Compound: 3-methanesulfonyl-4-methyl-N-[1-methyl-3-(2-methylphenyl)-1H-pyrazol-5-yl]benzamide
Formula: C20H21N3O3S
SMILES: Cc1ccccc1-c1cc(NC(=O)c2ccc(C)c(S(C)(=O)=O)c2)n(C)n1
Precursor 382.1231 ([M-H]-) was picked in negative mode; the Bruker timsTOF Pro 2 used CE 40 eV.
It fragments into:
- TALL: 303.139 382.124
- MEDIUM: 78.987 106.043 159.056 169.033 212.083 302.131
- SHORT: 134.060 154.009 186.103 288.115
Collision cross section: 201.6
